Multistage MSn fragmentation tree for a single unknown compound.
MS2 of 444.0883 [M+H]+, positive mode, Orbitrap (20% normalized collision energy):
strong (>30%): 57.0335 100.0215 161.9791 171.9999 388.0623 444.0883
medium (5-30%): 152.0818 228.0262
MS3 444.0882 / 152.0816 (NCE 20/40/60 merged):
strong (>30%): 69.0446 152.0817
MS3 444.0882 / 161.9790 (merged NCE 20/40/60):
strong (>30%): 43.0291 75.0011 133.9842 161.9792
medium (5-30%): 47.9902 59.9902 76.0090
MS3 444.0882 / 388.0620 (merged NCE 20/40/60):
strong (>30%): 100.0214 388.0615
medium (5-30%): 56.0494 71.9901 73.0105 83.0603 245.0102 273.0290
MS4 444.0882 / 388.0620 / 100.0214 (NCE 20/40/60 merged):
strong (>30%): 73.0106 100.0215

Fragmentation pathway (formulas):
C16H17F3N7OS2+, minus C3H4O gives C13H13F3N7S2+
1. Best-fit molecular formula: C16H16F3N7OS2
2. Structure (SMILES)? CCC(=O)N(c1nnc(Sc2nn3c(C(F)(F)F)nnc3c(C)c2C)s1)C1CC1
